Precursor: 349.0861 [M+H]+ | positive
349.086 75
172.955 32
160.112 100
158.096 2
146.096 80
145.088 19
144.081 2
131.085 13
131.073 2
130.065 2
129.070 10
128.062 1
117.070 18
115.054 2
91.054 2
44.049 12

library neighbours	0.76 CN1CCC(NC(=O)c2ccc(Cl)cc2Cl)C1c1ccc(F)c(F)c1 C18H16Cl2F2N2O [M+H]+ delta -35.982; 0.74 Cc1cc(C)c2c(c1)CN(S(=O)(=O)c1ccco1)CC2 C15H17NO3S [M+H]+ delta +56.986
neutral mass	348.0796
formula	C18H18Cl2N2O
fragments	172.955 C7H3Cl2O+, 160.112 C11H14N+, 146.096 C10H12N+, 145.088 C10H11N+, 131.085 C10H11+, 129.070 C10H9+, 117.070 C9H9+, 44.049 C2H6N+
diagnostic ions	91.054 = benzyl/tropylium
groups	amide; tertiary amine; benzene ring; aryl chloride
smiles	CN1CCc2ccccc2C1CNC(=O)c1ccc(Cl)c(Cl)c1
name	BPR1M97
instrument	Orbitrap ID-X
collision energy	stepped or merged NCE 20/45/60
